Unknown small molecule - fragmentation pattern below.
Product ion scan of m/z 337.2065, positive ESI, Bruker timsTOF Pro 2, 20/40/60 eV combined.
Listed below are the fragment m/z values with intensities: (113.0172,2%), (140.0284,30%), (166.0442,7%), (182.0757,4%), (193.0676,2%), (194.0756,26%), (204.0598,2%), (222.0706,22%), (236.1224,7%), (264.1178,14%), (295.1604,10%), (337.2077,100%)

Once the [M+H]+ adduct is accounted for, M = 337.2065 - 1.0073 = 336.1992 Da.
Note: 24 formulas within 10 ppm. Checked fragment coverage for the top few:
C14H29FN4O2S -0.9 ppm, 99%
C15H33N2O2PS -2.4 ppm, 99%
C17H28N4OS +2.5 ppm, 100%
C13H28N4O6 -4.9 ppm, 97%
Rather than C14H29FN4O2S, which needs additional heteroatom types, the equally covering C17H28N4OS is selected (+2.5 ppm, RDBE 6).
Peak-by-peak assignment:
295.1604 C14H23N4OS+, loss of propene (C3H6)
264.1178 C13H18N3OS+, loss of C4H11N
236.1224 C12H18N3S+, loss of C5H11NO
222.0706 C10H12N3OS+, loss of C7H17N
194.0756 C9H12N3S+, loss of C8H17NO
166.0442 C7H8N3S+, loss of C10H21NO
140.0284 C5H6N3S+, loss of C12H23NO
Matched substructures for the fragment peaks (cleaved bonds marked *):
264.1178 *C(=O)C1CCN(c2ccc(SC(C)C)nn2)CC1
236.1224 *C1CCN(c2ccc(SC(C)C)nn2)CC1
222.0706 *Sc1ccc(N2CCC(C(*)=O)CC2)nn1
166.0442 *N(*)c1ccc(SC(C)C)nn1
So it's CC(C)Sc1ccc(N2CCC(C(=O)N(C)C(C)C)CC2)nn1, which fits C17H28N4OS.
